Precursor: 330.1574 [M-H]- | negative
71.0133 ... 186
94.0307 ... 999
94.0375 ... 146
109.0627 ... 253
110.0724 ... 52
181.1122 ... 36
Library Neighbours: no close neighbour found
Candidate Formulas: C16H21N5O3 (+0.7 ppm), C14H23F2N5S (+1.4 ppm), C11H22ClN9O (+3.3 ppm); 35 CHNOPSFCl formulas within 10 ppm
Formula: C16H21N5O3
Fragments: 110.0724 C5H8N3-, 94.0307 C5H4NO-, 71.0133 C3H3O2-
Smiles: CCc1n[nH]c(C2CN(C(=O)CCn3ccccc3=O)CCO2)n1
Instrument: Bruker timsTOF Pro 2
Collision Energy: 60 eV
Ccs: 177.4
